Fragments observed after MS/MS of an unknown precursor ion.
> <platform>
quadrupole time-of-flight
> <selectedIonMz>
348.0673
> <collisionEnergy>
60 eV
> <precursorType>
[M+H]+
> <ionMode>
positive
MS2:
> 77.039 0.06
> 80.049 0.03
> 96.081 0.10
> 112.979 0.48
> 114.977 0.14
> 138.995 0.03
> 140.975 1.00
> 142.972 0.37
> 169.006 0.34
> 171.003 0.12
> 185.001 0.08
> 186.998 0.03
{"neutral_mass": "347.0594", "precursor_ion": "C14H19ClNO5S+", "fragments": "169.006 C8H6ClO2+, 140.975 C6H2ClO2+, 138.995 C7H4ClO+, 112.979 C5H2ClO+, 96.081 C6H10N+, 80.049 C5H6N+, 77.039 C6H5+", "diagnostic_ions": "77.039 = phenyl", "formula": "C14H18ClNO5S", "smiles": "CC1CN(S(=O)(=O)c2cc3c(cc2Cl)OCCO3)CC1CO", "name": "[(3S,4S)-1-[(7-chloro-2,3-dihydro-1,4-benzodioxin-6-yl)sulfonyl]-4-methylpyrrolidin-3-yl]methanol"}
